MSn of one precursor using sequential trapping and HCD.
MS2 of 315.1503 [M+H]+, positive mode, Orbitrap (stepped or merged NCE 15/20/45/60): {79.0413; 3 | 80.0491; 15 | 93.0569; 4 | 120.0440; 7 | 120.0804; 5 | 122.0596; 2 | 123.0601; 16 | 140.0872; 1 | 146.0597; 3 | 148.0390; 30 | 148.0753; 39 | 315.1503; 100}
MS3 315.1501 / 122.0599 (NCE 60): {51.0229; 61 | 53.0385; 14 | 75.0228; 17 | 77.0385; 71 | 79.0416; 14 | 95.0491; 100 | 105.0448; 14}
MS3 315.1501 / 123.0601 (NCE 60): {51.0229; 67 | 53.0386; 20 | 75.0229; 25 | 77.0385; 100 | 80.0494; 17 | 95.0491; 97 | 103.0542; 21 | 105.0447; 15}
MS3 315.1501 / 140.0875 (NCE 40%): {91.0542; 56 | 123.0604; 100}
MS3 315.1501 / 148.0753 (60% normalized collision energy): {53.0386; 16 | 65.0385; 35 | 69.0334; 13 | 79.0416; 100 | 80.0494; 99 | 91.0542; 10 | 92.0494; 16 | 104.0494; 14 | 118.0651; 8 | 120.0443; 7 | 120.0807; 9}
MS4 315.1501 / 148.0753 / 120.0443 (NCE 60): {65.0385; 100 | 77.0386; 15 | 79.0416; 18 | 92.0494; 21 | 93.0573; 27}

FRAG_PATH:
C18H20FN2O2+, minus C11H12FNO gives C7H8NO+
C18H20FN2O2+, minus C10H12N2O2 gives C8H8F+
C18H20FN2O2+, minus C10H9NO2 gives C8H11FN+
C18H20FN2O2+, minus C9H10FNO gives C9H10NO+, minus C2H4 gives C7H6NO+
So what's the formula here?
C18H19FN2O2
Best-matching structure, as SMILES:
Cc1ccc(CNC(=O)C2CCOC2c2ccncc2)cc1F
